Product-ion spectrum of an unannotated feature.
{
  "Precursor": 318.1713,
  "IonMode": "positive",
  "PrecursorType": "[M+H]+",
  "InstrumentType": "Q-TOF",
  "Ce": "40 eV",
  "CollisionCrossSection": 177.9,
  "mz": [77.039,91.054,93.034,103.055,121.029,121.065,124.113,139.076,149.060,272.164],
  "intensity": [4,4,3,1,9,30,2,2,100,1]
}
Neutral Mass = 317.1627
Precursor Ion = C18H24NO4+
Formula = C18H23NO4
Smiles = CCOc1cccc(C(=O)N2CC3CCCCC3(C(=O)O)C2)c1
